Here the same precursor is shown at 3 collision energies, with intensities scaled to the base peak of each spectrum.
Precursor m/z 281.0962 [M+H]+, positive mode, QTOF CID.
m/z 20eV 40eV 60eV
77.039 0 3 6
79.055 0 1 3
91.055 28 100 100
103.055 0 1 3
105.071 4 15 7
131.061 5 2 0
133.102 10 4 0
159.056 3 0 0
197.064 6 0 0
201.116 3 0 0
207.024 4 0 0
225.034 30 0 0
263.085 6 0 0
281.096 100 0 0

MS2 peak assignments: 225.034 C9H9N2O3S+. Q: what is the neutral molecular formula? C13H16N2O3S. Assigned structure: o1ccc(NS(=O)(=O)c2ccccc2C(C)(C)C)n1. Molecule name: 2-tert-butyl-N-(1,2-oxazol-3-yl)benzene-1-sulfonamide.
